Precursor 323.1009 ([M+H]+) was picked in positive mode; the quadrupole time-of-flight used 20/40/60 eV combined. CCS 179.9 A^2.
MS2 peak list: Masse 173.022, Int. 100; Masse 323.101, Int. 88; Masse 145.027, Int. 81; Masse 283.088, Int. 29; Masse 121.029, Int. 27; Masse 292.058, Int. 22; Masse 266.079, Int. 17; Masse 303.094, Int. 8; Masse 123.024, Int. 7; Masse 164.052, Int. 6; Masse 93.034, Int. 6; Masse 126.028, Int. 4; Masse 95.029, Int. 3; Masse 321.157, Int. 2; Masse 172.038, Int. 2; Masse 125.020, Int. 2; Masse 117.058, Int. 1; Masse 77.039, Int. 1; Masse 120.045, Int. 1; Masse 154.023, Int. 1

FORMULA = C16H13F3N2O2
SMILES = C(F)(F)(F)c1ccc(C(=O)Nc2ccc(C(=O)NC)cc2)cc1
